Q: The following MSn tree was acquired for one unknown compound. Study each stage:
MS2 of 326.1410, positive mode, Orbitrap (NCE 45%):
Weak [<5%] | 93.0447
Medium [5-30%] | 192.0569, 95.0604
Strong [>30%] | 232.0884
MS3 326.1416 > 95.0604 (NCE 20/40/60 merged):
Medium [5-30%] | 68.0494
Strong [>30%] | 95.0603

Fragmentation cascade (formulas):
C17H17FN5O+ -(C12H10FN3O)-> C5H7N2+
ADDUCT	[M+H]+
FORMULA	C17H16FN5O
SMILES	Cc1cc(C(=O)Nc2ccc(-n3nc(C)cc3C)c(F)c2)ncn1
